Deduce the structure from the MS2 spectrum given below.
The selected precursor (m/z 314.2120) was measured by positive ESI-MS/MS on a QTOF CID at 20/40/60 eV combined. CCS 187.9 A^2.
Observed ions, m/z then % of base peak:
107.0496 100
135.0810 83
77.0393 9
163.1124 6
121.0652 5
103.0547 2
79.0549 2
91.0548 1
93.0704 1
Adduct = [M+H]+
Formula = C20H27NO2
Smiles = CCOc1ccc(CNC(C)c2cccc(OC(C)C)c2)cc1
